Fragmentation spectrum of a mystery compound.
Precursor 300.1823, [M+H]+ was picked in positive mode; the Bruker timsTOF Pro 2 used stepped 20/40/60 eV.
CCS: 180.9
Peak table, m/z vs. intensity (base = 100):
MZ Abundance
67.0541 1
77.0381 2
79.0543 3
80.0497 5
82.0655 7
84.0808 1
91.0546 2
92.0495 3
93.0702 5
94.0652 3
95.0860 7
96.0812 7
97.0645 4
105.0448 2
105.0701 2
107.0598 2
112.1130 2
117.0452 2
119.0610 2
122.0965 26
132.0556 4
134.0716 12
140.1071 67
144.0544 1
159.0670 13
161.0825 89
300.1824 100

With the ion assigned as [M+H]+, the free molecule has mass 300.1823 - 1.0073 = 299.1750.
Filtering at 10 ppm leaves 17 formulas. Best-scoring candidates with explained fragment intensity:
C16H21N5O +1.4 ppm, 97%
C13H22FN5O2 -2.4 ppm, 59%
C14H26N3O2P -4.1 ppm, 58%
We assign C16H21N5O, which fits the MS/MS peaks best (+1.4 ppm; RDBE = 9).
Fragment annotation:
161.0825 C8H9N4+, loss of C8H13NO
159.0670 C8H7N4+, loss of C8H15NO
140.1071 C8H14NO+, loss of C8H8N4
122.0965 C8H12N+, loss of C8H10N4O
96.0812 C6H10N+, loss of C10H12N4O
95.0860 C7H11+, loss of C9H11N5O
93.0702 C7H9+, loss of C9H13N5O
82.0655 C5H8N+, loss of C11H14N4O
80.0497 C5H6N+, loss of C11H16N4O
Answer: C16H21N5O, O=C(CCC1CCNCC1)Nc1ccc(-c2ncn[nH]2)cc1
